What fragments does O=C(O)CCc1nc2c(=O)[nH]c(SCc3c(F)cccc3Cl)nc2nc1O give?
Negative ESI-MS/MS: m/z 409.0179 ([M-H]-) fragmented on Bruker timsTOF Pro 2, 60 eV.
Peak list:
mz;I(rel) %;assignment
221.014;100.0;C8H5N4O2S-
311.034;38.5;
283.003;20.5;
133.028;20.1;
148.051;16.1;
134.036;13.4;
165.995;10.2;
162.032;8.4;
108.021;7.8;
191.057;7.4;C8H7N4O2-
295.063;6.8;
269.024;6.4;
191.003;5.7;C7H3N4OS-
176.033;4.9;
276.064;4.6;
121.041;4.3;
164.047;3.5;
283.041;3.4;
282.031;3.2;
298.025;3.1;
Ion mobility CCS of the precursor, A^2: 193.2
